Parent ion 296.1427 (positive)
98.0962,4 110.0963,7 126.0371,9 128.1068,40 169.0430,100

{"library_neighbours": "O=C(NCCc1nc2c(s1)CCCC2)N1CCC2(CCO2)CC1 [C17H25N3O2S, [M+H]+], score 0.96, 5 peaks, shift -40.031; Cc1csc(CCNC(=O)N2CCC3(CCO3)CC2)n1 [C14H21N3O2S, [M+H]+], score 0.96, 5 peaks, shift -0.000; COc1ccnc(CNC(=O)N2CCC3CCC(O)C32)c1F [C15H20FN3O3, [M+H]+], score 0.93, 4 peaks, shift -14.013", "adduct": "[M+H]+", "formula": "C14H21N3O2S", "smiles": "CC(CNC(=O)N1CCC2(CCO2)CC1)c1nccs1", "instrument": "Orbitrap ID-X", "collision_energy": "30% (normalized)"}
